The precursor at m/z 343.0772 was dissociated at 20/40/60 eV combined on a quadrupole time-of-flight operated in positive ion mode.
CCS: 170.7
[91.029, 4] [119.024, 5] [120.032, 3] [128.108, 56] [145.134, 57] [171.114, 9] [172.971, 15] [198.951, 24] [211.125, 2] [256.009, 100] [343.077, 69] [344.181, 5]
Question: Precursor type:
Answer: [M+H]+
Question: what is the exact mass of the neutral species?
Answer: 342.0691
Question: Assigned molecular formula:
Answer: C13H19BrN4O2
Question: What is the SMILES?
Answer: c1nccc(NC(=O)NC(C)CN2CCOCC2)c1Br
